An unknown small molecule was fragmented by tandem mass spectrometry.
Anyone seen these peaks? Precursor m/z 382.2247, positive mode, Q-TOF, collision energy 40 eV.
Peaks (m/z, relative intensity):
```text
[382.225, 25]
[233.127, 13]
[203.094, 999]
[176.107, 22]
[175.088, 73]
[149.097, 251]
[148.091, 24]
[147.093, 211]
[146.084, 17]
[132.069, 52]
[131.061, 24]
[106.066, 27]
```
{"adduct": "[M+H]+", "formula": "C21H27N5O2", "rdbe": "11", "groups": "amide, methoxy, benzene ring, pyrazole", "smiles": "COc1c(C)cc(CN(C)C(=O)c2cc(-c3c(C)nn(C)c3C)n[nH]2)cc1C", "name": "N-[(4-methoxy-3,5-dimethylphenyl)methyl]-N,1',3',5'-tetramethyl-1H,1'H-[3,4'-bipyrazole]-5-carboxamide"}
